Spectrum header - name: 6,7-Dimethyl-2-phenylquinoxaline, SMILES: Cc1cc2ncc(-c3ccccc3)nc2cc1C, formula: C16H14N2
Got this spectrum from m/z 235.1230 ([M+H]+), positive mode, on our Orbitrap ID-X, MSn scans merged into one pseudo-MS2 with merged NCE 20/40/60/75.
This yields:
51.0230	13
77.0385	5
79.0541	10
103.0541	30
105.0698	9
130.0651	10
157.0761	27
208.1125	4
219.0924	4
235.1234	100
